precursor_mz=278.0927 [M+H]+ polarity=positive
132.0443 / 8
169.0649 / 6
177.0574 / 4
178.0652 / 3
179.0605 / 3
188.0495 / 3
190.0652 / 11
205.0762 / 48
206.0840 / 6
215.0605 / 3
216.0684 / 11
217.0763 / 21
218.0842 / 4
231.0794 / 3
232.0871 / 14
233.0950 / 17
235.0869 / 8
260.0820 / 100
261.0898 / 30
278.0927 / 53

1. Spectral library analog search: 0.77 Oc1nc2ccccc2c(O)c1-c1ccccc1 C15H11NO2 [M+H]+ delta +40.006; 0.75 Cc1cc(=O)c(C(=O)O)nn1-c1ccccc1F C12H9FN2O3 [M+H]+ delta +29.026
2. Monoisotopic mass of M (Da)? 277.0851
3. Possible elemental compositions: C8H13ClFN7O (0.0 ppm), C7H13FN7O2P (+0.7 ppm), C16H11N3O2 (+1.1 ppm), C8H12F5N3O2 (+1.6 ppm), C11H12ClN7 (+4.2 ppm); 16 CHNOPSFCl formulas within 5 ppm
4. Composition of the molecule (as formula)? C16H11N3O2
5. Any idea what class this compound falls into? Organoheterocyclic compounds > Indoles and derivatives > Hydroxyindoles
6. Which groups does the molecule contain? benzene ring, indole
7. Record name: INDIRUBIN-3'-MONOXIME
8. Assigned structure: O=Nc1c(-c2c(O)[nH]c3ccccc23)[nH]c2ccccc12
9. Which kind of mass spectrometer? Orbitrap ID-X, MSn scans merged into one pseudo-MS2
10. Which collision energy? stepped or merged NCE 20/30/40/60
